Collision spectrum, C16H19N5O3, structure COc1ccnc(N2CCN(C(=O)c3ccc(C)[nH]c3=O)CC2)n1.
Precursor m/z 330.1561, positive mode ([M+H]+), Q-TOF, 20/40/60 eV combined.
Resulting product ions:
```text
[80.050,7] [C5H6N+]
[108.045,13] [C6H6NO+]
[109.042,2]
[136.040,100] [C7H6NO2+]
[152.083,22] [C7H10N3O+]
[179.083,4] [C9H11N2O2+]
[195.125,48] [C9H15N4O+]
[330.156,80] [C16H20N5O3+]
```
CCS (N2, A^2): 171.8
